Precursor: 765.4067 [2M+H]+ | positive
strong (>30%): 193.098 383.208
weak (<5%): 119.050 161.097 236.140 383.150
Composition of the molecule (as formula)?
C21H26N4O3
Give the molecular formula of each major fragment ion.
383.208 C21H27N4O3+; 236.140 C12H18N3O2+; 193.098 C10H13N2O2+; 161.097 C11H13O+
Give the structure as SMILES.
Cc1ccc(N2CCN(C(=O)c3nn(C)c4c3CC(C)OC4C)CC2=O)cc1
MS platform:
Bruker timsTOF Pro 2
CE:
stepped 20/40/60 eV
Collision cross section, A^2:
277.4
